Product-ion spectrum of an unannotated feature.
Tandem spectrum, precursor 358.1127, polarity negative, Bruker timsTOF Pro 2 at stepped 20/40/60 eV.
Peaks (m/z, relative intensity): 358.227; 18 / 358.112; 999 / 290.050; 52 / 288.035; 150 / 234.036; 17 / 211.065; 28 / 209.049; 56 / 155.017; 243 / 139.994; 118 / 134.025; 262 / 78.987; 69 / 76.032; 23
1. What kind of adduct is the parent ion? [M-H]-
2. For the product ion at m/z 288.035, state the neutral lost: C5H10
3. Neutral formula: C19H21NO4S
4. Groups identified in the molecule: amide; benzene ring
5. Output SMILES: CS(=O)(=O)c1ccc(C(=O)Nc2cccc(OC3CCCC3)c2)cc1
